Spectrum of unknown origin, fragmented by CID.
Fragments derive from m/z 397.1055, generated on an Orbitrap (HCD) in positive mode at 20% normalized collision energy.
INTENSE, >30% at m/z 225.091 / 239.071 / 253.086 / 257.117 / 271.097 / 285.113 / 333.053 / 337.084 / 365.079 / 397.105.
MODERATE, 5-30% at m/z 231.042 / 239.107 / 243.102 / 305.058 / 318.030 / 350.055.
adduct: [M+H]+
formula: C18H21O8P
smiles: COc1ccc(C=Cc2cc(OC)c(OC)c(OC)c2)cc1OP(=O)(O)O
name: Fosbretabulin
